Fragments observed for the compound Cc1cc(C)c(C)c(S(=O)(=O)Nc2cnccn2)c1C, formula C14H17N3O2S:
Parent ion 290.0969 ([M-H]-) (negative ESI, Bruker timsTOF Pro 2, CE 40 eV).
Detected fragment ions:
mass	Intensity	assignment
226.135	8
199.124	53
183.092	4
158.098	14
158.094	3
156.994	16	C4H3N3O2S-
149.096	11
94.041	47	C4H4N3-
93.034	100
92.026	50	C4H2N3-
79.982	9	H2NO2S-
